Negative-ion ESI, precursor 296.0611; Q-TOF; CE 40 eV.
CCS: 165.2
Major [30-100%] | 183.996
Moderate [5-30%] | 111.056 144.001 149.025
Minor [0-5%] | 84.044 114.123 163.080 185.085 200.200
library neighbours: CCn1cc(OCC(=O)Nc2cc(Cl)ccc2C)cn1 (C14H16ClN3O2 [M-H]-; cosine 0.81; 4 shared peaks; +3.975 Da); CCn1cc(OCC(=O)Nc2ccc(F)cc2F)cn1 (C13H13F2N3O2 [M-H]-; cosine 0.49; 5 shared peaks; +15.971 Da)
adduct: [M-H]-
formula: C13H13ClFN3O2
smiles: CCn1cc(OCC(=O)Nc2ccc(F)cc2Cl)cn1
